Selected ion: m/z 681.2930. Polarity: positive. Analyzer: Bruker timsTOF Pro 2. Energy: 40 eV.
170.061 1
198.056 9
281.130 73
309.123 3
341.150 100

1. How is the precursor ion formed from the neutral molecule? [2M+H]+
2. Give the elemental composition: C19H20N2O4
3. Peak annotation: 341.150 C19H21N2O4+, 309.123 C18H17N2O3+, 281.130 C17H17N2O2+, 198.056 C12H8NO2+
4. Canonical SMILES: COC(=O)C1(C)CCCN1C(=O)c1ccc(Oc2ccccc2)cn1
5. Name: methyl (2S)-2-methyl-1-(5-phenoxypyridine-2-carbonyl)pyrrolidine-2-carboxylate
